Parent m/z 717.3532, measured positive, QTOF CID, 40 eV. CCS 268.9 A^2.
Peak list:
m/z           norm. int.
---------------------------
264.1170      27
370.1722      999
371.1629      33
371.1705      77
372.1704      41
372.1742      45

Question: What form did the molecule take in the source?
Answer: [2M+Na]+
Question: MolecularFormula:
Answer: C19H23F2N3O
Question: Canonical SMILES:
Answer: Cc1n[nH]c(C)c1CC(=O)N1CCC(Cc2cccc(F)c2F)CC1
